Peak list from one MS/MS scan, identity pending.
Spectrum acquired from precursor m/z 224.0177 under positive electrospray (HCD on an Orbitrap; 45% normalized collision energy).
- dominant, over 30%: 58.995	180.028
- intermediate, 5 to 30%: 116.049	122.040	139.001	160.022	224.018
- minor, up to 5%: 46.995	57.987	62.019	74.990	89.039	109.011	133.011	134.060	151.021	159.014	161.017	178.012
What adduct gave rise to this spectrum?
[M+H]+
Give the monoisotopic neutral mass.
223.0103
What's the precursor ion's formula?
C10H7FNO2S+
Annotate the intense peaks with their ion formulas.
180.028 C9H7FNS+; 178.012 C9H5FNS+; 160.022 C9H6NS+
Q: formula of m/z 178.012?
C9H5FNS+
What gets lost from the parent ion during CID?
CO2 (carbon dioxide) to 180.028, CH2O2 (formic acid (or H2O + CO)) to 178.012
Molecular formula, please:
C10H6FNO2S
Anyone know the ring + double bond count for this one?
8
Functional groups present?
carboxylic acid; benzene ring; thiazole; aryl fluoride
In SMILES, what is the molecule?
O=C(O)c1cnc(-c2ccccc2F)s1
Any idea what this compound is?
2-(2-fluorophenyl)-1,3-thiazole-5-carboxylic acid
